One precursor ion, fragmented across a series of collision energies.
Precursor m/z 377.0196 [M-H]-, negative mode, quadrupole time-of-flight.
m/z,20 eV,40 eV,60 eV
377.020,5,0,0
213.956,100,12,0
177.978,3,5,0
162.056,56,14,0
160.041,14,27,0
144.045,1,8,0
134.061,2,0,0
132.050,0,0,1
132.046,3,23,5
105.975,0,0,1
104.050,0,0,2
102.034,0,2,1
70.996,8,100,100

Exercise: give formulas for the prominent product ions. 213.956 C8H5ClNS2-; 162.056 C9H8NO2-; 132.046 C8H6NO-
Neutral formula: C17H15ClN2O2S2
What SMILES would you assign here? N(Cc1cccc(CO)c1)C(=O)c1sc(-c2ccc(Cl)s2)nc1C
Which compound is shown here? 2-(5-chlorothiophen-2-yl)-N-{[3-(hydroxymethyl)phenyl]methyl}-4-methyl-1,3-thiazole-5-carboxamide
